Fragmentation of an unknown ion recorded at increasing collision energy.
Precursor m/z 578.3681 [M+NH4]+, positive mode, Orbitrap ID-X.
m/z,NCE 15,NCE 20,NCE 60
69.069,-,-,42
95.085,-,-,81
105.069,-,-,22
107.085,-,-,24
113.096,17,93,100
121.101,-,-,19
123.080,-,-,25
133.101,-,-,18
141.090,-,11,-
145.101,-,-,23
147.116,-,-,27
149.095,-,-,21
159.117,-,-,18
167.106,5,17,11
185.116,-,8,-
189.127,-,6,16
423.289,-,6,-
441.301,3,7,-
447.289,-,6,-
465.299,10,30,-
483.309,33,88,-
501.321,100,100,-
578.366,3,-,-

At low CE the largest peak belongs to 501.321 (C30H45O6+); by high CE, 113.096 (C7H13O+) is largest.
FRAGMENTS	501.321 C30H45O6+; 483.309 C30H43O5+; 465.299 C30H41O4+; 189.127 C13H17O+; 167.106 C10H15O2+; 159.117 C12H15+; 149.095 C10H13O+; 147.116 C11H15+
FORMULA	C32H48O8
CLASS	Lipids and lipid-like molecules > Steroids and steroid derivatives
NP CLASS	Terpenoids / Triterpenoids / Cucurbitane triterpenoids
SMILES	CC(=O)OC(C)(C)CCC(=O)C(C)(O)C1C(O)CC2(C)C3CC=C4C(CC(O)C(=O)C4(C)C)C3(C)C(=O)CC12C
NAME	Dihydrocucurbitacin b
MAIN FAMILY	Cucurbitaceae
